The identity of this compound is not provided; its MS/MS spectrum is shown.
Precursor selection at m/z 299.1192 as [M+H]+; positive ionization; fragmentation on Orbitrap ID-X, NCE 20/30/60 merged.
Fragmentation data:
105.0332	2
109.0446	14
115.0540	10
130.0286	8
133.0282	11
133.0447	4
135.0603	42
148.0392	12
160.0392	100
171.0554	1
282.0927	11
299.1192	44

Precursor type [M+H]+; M(neutral) = 299.1192 - 1.0073 = 298.1119 Da.
Neutral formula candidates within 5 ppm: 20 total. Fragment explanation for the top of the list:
C8H17F2N6O2P +0.2 ppm, 85%
C17H15FN2O2 +0.6 ppm, 100%
C7H13F3N8O2 +1.9 ppm, 99%
C14H16F2N2O3 -3.3 ppm, 99%
C17H15FN2O2 and C7H13F3N8O2 explain the fragments about equally well. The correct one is C17H15FN2O2 (+0.6 ppm, RDBE 11).
My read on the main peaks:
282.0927 C17H13FNO2+, loss of ammonia (H3N)
160.0392 C9H6NO2+, loss of C8H10FN
148.0392 C8H6NO2+, loss of C9H10FN
135.0603 C9H8F+, loss of C8H8N2O2
109.0446 C7H6F+, loss of C10H10N2O2; fluorobenzyl
Substructures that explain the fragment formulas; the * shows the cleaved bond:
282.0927 *C(Cc1cccc(F)c1)CN1C(=O)c2ccccc2C1=O
160.0392 *CN1C(=O)c2ccccc2C1=O
148.0392 *N1C(=O)c2ccccc2C1=O
135.0603 *CC(*)Cc1cccc(F)c1
The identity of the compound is c1ccc2c(c1)C(=O)N(CC(N)Cc1cccc(F)c1)C2=O, formula C17H15FN2O2.
